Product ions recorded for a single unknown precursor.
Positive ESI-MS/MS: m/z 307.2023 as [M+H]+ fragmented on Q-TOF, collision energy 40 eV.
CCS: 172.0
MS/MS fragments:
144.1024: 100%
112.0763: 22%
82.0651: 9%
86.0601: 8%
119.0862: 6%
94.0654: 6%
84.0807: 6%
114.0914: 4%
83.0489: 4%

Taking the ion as [M+H]+, the neutral mass is 307.2023 - 1.0073 = 306.1950 Da.
Searched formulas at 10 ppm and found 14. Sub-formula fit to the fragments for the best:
C17H26N2O3 +2.2 ppm, 100%
C11H27N6O2P +5.6 ppm, 96%
C10H23FN8O2 +7.3 ppm, 96%
We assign C17H26N2O3, which fits the MS/MS peaks best (+2.2 ppm; RDBE = 6).
Subformula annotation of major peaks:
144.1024 C7H14NO2+, loss of C10H13NO
119.0862 C9H11+, loss of C8H16N2O3
114.0914 C6H12NO+, loss of C11H15NO2
112.0763 C6H10NO+, loss of C11H17NO2
94.0654 C6H8N+, loss of C11H19NO3
86.0601 C4H8NO+, loss of C13H19NO2
84.0807 C5H10N+, loss of C12H17NO3
83.0489 C5H7O+, loss of C12H20N2O2
82.0651 C5H8N+, loss of C12H19NO3
Structure: COC1CC(CO)N(CC(=O)NCCc2ccccc2C)C1 (C17H26N2O3).
